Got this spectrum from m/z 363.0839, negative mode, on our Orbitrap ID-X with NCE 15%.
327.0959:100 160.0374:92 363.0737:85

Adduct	[M+Cl]-
Formula	C14H15F3N4O2
Smiles	Cn1c(C(F)(F)F)nn(CC(=O)NCCc2ccccc2)c1=O
